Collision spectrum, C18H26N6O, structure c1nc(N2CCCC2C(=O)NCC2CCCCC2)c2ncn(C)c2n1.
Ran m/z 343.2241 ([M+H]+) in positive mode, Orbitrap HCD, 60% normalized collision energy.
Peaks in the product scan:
| m/z | rel. int. | ion |
|---|---|---|
| 133.0511 | 2 | C6H5N4+ |
| 148.0740 | 6 |  |
| 175.0856 | 3 |  |
| 185.0820 | 5 | C10H9N4+ |
| 187.0853 | 5 | C9H9N5+ |
| 200.0926 | 2 | C10H10N5+ |
| 202.1087 | 100 | C10H12N5+ |
| 203.1168 | 2 |  |
